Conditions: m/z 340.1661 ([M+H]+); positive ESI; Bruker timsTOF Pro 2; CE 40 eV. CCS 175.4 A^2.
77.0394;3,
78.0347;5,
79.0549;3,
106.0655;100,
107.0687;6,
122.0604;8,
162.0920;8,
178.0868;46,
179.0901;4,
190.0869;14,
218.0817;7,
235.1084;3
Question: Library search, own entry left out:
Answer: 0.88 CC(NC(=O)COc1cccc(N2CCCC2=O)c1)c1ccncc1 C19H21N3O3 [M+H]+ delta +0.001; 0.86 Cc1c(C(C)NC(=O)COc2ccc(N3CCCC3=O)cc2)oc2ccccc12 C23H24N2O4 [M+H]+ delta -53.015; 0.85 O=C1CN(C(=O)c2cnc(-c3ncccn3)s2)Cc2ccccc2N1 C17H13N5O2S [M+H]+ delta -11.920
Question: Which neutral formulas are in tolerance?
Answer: C19H21N3O3 (+1.6 ppm), C11H22F5N3O3 (+2.0 ppm), C19H21F4N (-6.5 ppm); 44 CHNOPSFCl formulas within 10 ppm
Question: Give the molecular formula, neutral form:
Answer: C19H21N3O3
Question: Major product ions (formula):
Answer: 218.0817 C12H12NO3+, 190.0869 C11H12NO2+, 178.0868 C10H12NO2+, 162.0920 C10H12NO+, 122.0604 C7H8NO+, 106.0655 C7H8N+, 78.0347 C5H4N+, 77.0394 C6H5+
Question: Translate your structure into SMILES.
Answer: c1cc(OCC(=O)NC(C)c2cccnc2)cc(N2CCCC2=O)c1
Question: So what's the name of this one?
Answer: 2-[3-(2-oxopyrrolidin-1-yl)phenoxy]-N-[1-(pyridin-3-yl)ethyl]acetamide
